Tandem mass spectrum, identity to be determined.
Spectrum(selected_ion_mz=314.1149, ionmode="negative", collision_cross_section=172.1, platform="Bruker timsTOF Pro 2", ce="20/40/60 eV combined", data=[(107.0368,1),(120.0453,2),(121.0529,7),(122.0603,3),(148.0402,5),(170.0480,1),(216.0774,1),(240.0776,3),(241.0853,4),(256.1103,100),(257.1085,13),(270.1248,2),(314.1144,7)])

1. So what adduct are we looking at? [M-H]-
2. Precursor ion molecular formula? C16H16N3O4-
3. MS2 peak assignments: 256.1103 C14H14N3O2-, 148.0402 C8H6NO2-, 121.0529 C7H7NO-
4. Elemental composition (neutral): C16H17N3O4
5. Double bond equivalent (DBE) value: 10
6. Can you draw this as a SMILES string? Cc1cc(OCC(=O)O)ccc1NC(=O)c1cnn(C2CC2)c1
